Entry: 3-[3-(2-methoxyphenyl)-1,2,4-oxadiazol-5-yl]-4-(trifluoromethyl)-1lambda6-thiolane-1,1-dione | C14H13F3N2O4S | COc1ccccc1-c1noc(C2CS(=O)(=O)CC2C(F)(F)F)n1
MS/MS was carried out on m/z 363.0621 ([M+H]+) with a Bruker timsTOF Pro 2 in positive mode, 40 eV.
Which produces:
<mz>77.020 94.065 95.049 103.036 120.045 120.992 121.026 122.060 123.042 126.985 128.980 134.048 146.992 148.987 149.022 149.071 156.975 168.993 176.982 196.988</mz>
<height>0.21 0.24 0.14 0.39 0.84 0.56 0.13 0.62 0.13 0.17 0.22 0.31 0.16 1.00 0.12 0.87 0.18 0.31 0.83 0.82</height>
<ann>"C3H3F2+" "" "C6H7O+" "C5H5F2+" "" "" "C5H4F3+" "" "C5H6F3+" "" "" "C7H6N2O+" "C5H4FO2S+" "" "" "C8H9N2O+" "" "" "" ""</ann>
CCS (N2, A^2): 170.1
